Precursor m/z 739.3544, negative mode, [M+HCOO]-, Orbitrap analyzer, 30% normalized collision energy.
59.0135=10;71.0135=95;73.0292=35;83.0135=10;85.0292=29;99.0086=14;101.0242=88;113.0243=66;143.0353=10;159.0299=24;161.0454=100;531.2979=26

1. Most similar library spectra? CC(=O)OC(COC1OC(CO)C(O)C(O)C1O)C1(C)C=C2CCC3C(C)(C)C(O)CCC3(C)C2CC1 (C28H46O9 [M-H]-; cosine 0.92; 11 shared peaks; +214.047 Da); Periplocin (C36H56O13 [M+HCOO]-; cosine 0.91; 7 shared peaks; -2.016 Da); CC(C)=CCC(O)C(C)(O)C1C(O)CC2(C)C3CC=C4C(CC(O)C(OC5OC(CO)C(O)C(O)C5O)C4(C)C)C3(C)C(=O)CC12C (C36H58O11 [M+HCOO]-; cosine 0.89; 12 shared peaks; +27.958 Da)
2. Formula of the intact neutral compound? C36H54O13
3. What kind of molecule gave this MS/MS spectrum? Steroids and steroid derivatives / Steroid lactones
4. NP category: Terpenoids > Steroids
5. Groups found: lactone; aldehyde; alcohol; methoxy; glycoside; steroid-type tetracycle
6. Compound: Boivinide c
7. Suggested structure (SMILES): COC1CC(OC2CCC3(C=O)C(CCC4C3CCC3(C)C(C5=CC(=O)OC5)CCC43O)C2)OC(C)C1OC1OC(CO)C(O)C(O)C1O
8. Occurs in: Strophanthus boivinii
